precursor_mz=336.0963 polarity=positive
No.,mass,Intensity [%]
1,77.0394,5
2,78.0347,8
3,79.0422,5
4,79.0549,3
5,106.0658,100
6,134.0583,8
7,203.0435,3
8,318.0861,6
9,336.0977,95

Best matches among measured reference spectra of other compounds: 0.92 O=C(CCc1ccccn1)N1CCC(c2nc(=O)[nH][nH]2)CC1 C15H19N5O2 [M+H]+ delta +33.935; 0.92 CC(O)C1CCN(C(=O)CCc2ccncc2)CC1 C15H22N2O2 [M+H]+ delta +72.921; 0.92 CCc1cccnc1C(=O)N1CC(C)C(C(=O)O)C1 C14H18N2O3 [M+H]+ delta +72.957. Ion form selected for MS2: [M+H]+. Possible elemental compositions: C9H12F3N9S (+0.5 ppm), C16H12F3N3O2 (+2.6 ppm), C10H15ClFN7O3 (-5.6 ppm); 81 CHNOPSFCl formulas within 10 ppm. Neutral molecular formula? C16H12F3N3O2. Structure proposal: CC(C(=O)Nc1cccc2oc(C(F)(F)F)nc12)c1cccnc1. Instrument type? Bruker timsTOF Pro 2. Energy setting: stepped 20/40/60 eV. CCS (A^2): 175.1.
